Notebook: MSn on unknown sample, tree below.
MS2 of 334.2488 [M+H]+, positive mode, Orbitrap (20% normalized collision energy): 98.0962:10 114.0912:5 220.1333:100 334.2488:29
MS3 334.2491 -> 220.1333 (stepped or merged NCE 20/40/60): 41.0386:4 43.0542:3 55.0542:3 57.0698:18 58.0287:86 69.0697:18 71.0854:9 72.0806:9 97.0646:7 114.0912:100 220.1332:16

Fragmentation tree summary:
C19H32N3O2+ -(C6H14N2)-> C13H18NO2+
Formula: C19H31N3O2
Smiles: CC(C)(C)NC(=O)COc1ccc(CNCC2CCNCC2)cc1
